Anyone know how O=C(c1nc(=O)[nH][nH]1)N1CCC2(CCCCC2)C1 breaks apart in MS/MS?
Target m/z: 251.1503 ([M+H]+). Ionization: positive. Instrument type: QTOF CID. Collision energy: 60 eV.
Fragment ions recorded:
112.015:999[C3H2N3O2+] 84.020:150[C2H2N3O+] 81.070:130[C6H9+] 79.055:115[C6H7+] 69.009:70[C2HN2O+] 77.039:45[C6H5+] 67.054:35[C5H7+] 95.086:22[C7H11+]
